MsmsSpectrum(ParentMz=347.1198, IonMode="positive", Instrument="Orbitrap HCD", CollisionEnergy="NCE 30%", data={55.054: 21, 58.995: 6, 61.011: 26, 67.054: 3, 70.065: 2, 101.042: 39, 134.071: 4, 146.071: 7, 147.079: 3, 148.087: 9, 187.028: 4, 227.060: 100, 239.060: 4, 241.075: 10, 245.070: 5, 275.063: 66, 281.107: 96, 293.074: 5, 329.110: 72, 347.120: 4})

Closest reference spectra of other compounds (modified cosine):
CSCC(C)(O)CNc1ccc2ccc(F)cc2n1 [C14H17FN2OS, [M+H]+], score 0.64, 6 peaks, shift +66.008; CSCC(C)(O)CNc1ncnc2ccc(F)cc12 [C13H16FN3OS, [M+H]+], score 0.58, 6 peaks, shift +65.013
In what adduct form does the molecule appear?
[M+H]+
Exact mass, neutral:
346.1133
Write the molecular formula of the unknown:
C13H22N4O3S2
Q: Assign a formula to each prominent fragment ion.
329.110 C13H21N4O2S2+, 281.107 C12H17N4O2S+, 227.060 C8H11N4O2S+
Which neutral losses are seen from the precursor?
H2O (water) to 329.110
Inferred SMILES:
OC(C)(CNc1ccc(S(=O)(=O)NCC2CC2)nn1)CSC
